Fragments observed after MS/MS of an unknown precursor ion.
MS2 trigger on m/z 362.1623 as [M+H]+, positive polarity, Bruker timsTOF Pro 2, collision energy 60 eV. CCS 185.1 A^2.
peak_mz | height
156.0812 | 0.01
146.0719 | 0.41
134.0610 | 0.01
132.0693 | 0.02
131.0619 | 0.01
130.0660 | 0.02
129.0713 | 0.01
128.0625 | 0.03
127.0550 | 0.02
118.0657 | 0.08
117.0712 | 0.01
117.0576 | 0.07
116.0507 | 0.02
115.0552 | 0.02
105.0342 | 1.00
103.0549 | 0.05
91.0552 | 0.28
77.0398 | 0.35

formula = C20H19N5O2
smiles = c1ccc(-c2cn(C3CN(C(=O)CNC(=O)c4ccccc4)C3)nn2)cc1
